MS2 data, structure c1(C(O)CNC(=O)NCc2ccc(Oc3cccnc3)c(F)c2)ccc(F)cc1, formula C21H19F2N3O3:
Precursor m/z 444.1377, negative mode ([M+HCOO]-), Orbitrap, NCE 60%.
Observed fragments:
152.0511 17;
139.0194 5;
137.0403 6;
136.0562 40;
95.0297 18;
94.0293 4;
44.9977 100;
41.9981 57
